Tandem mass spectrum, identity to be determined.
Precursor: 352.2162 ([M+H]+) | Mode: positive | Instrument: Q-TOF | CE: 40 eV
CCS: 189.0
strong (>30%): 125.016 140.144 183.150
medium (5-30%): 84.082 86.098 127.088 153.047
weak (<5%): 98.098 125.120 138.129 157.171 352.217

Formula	C19H30ClN3O
Smiles	c1cc(C(CC)NC(=O)NC2CCN(CC(C)C)CC2)ccc1Cl
